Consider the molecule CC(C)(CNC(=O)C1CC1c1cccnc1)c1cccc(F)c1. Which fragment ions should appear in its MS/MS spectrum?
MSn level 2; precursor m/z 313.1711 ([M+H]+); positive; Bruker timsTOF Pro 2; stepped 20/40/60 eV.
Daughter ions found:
> 30 %: 118.0654 [C8H8N+] 313.1717 [C19H22FN2O+]. 5–30 %: 91.0545 [C7H7+] 109.0451 [C7H6F+] 117.0577 [C8H7N+] 146.0603 [C9H8NO+]. ≤ 5 %: 93.0576 [C6H7N+] 120.0794 [C8H10N+] 133.0782 163.0869 [C9H11N2O+].
CCS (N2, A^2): 175.1
